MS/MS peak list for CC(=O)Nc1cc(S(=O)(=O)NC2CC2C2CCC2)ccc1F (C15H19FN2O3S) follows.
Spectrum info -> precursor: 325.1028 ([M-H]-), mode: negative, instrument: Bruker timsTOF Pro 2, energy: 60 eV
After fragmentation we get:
89.0253 | 5; 91.0181 | 17; 131.0364 | 100; 132.0447 | 38 <C8H6NO->; 133.0170 | 6; 152.0495 | 5
183.0057 | 2; 196.0075 | 4 <C8H6NO3S->
